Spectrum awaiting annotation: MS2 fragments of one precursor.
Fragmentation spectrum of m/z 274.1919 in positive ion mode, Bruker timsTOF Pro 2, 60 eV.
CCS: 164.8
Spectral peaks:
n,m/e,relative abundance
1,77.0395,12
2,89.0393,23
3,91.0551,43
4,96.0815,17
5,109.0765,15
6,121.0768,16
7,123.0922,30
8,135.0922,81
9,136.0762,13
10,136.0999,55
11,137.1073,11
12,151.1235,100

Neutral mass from [M+H]+: 274.1919 - 1.0073 = 273.1846 Da.
We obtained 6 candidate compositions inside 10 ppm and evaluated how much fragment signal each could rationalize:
C16H23N3O +1.9 ppm, 95%
C13H24FN3O2 -2.3 ppm, 55%
C9H20FN9 +7.5 ppm, 89%
Assigned: C16H23N3O; ppm error +1.9; rings + double bonds 7.
Proposed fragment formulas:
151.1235 C9H15N2+, loss of C7H9NO
136.0999 C8H12N2+, loss of C8H12NO
135.0922 C8H11N2+, loss of C8H13NO
123.0922 C7H11N2+, loss of C9H13NO
121.0768 C7H9N2+, loss of C9H15NO
109.0765 C6H9N2+, loss of C10H15NO
96.0815 C6H10N+, loss of C10H14N2O
91.0551 C7H7+, loss of C9H17N3O; benzyl/tropylium
89.0393 C7H5+, loss of C9H19N3O
Matched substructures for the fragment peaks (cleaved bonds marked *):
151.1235 *Cc1c(CC)nn(C)c1CC
136.0999 *c1c(CC)nn(C)c1CC
135.0922 *c1c(CC)nn(C)c1CC
91.0551 *Cc1cccc(*)c1
Answer: C16H23N3O, CCc1nn(C)c(CC)c1CNc1cccc(CO)c1
